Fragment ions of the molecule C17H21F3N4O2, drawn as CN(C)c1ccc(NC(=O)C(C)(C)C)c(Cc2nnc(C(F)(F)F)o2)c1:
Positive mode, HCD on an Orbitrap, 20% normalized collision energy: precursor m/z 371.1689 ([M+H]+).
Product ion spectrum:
# TALL, 30-100%
57.0696 [C4H9+]; 371.1685 [C17H22F3N4O2+]
# MEDIUM, 5-30%
287.1108 [C15H13F2N4+]; 353.1577 [C17H20F3N4O+]
# SHORT, 0-5%
285.0952; 286.1031; 297.0955 [C13H12F3N4O+]
